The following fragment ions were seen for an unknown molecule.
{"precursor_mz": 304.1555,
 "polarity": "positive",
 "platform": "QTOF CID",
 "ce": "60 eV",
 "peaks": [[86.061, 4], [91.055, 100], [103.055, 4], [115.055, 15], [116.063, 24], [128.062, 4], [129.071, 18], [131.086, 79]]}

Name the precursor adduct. [M+H]+. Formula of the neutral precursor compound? C17H21NO4. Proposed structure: C(=O)(O)CC1CN(C(=O)C2CCCc3ccccc32)CCO1.
